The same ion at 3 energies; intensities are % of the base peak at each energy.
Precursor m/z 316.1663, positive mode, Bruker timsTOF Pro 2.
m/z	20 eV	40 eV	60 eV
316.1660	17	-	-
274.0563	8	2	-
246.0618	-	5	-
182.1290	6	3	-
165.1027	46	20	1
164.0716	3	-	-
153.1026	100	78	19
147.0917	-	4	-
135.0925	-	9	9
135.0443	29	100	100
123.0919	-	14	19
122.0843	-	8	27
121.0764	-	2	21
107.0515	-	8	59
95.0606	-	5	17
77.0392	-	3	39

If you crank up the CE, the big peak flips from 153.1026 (C8H13N2O+) to 135.0443 (C8H7O2+).
- Adduct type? [M+H]+
- Molecular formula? C17H21N3O3
- Annotated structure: Cc1ccc(O)c(C(=O)NCC2CCOC2c2ccnn2C)c1
